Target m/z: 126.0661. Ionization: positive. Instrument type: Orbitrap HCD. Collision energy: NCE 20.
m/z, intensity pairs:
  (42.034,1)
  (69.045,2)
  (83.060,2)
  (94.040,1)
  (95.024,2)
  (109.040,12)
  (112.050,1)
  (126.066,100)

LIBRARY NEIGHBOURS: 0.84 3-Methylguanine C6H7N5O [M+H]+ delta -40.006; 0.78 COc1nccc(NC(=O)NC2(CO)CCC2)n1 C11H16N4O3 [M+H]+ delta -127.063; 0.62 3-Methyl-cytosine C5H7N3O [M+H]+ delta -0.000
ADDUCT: [M+H]+
NEUTRAL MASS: 125.0589
CANDIDATE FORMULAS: C5H7N3O (-0.7 ppm)
FORMULA: C5H7N3O
FRAGMENTS: 109.040 C5H5N2O+
CLASS: Pyrimidines and pyrimidine derivatives
NAME: 2-methoxypyrimidin-4-amine
SMILES: COc1nccc(N)n1
